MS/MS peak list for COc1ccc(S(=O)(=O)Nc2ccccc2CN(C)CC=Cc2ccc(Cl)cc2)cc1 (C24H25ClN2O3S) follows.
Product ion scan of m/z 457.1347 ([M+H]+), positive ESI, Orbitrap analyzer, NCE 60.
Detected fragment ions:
151.031 | 100.0 <C9H8Cl+> / 116.062 | 73.4 <C9H8+> / 115.054 | 55.8 <C9H7+> / 180.081 | 21.9 / 181.089 | 7.4 / 133.065 | 7.0 / 212.107 | 5.5 / 143.060 | 4.5 / 196.076 | 3.8 / 197.084 | 2.8.
